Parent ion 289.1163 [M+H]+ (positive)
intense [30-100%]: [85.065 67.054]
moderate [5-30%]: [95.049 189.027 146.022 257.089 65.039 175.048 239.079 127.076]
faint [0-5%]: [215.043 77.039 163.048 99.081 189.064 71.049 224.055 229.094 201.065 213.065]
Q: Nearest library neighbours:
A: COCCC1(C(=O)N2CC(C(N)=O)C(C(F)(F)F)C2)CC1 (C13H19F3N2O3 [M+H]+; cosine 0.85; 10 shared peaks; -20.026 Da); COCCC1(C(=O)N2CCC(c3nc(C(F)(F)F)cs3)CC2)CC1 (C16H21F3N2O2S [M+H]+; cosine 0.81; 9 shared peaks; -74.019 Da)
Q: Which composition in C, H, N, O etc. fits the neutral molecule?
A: C13H15F3N2O2
Q: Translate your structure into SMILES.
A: COCCC1(C(=O)Nc2cc(C(F)(F)F)ccn2)CC1
Q: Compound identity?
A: 1-(2-methoxyethyl)-N-[4-(trifluoromethyl)pyridin-2-yl]cyclopropane-1-carboxamide
Q: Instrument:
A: Bruker timsTOF Pro 2
Q: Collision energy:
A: 40 eV
Q: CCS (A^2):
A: 158.7
